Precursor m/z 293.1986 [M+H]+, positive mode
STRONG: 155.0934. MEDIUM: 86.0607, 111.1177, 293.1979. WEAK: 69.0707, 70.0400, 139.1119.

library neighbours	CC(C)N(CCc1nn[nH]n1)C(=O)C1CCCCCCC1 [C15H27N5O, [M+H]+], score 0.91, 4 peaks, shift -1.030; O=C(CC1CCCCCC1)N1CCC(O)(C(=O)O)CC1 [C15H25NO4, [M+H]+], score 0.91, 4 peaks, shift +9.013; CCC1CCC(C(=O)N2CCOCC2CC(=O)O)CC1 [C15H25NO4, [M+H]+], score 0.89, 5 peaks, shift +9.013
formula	C15H24N4O2
fragments	155.0934 C6H11N4O+; 111.1177 C8H15+; 86.0607 C4H8NO+; 69.0707 C5H9+
rdbe	6
smiles	O=C(C1CCCCCCC1)N1CCOCC1c1nc[nH]n1
instrument	Bruker timsTOF Pro 2
collision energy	20 eV
